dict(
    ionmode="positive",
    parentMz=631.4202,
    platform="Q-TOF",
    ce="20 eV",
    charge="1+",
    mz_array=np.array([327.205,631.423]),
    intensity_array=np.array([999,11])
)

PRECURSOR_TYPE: [2M+Na]+. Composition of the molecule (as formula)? C18H28N2O2.
